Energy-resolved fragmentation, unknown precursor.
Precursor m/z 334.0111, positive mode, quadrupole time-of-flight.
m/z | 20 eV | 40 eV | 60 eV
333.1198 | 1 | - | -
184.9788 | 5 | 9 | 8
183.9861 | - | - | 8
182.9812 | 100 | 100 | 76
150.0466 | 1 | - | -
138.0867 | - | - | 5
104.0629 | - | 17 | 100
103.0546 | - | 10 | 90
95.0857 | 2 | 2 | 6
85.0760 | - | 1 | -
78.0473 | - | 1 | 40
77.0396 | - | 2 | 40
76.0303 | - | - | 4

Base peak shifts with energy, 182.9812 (C8H8Br+) first, then 104.0629 (C8H8+) at the top of the ramp.
Q: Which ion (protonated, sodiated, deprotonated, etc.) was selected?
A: [M+H]+
Q: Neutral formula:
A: C12H16BrNO3S
Q: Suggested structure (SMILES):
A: Cc1cccc(CNC(=O)C(C)S(C)(=O)=O)c1Br
Q: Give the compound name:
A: N-[(2-bromo-3-methylphenyl)methyl]-2-methanesulfonylpropanamide
